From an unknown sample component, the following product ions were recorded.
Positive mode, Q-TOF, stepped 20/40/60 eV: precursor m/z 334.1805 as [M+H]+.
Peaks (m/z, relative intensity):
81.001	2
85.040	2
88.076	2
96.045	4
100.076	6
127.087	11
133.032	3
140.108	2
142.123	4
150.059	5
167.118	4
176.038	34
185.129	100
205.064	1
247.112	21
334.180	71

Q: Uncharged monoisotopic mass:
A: 333.1722
Q: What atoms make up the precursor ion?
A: C14H28N3O4S+
Q: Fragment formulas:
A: 247.112 C10H19N2O3S+, 185.129 C9H17N2O2+, 176.038 C6H10NO3S+, 127.087 C6H11N2O+, 100.076 C5H10NO+
Q: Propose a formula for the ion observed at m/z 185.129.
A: C9H17N2O2+
Q: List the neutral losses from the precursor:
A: C4H9NO (morpholine) to 247.112
Q: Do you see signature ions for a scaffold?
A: 100.076 = methylene-morpholinium
Q: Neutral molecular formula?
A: C14H27N3O4S
Q: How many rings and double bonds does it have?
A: 3
Q: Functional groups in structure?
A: tertiary amine; urea; morpholine; pyrrolidine
Q: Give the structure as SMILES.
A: CC(CNC(=O)N1CCC(S(C)(=O)=O)C1)CN1CCOCC1
